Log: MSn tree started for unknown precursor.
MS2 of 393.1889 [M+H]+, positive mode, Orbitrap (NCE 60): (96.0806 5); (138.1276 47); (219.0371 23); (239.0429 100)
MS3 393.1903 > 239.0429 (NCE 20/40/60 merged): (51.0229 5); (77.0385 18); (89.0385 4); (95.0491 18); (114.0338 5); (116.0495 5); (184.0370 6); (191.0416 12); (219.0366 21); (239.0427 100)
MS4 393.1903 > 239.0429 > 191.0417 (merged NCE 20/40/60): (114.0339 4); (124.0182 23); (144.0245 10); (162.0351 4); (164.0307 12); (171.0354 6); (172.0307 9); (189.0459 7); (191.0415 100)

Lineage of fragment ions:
C20H24F3N4O+ -(C9H18N2)-> C11H6F3N2O+ -(CHFO)-> C10H5F2N2+
1. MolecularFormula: C20H23F3N4O
2. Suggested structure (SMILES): O=C(NCC1CCN(C2CC2)CC1)c1cnn(-c2ccccc2)c1C(F)(F)F
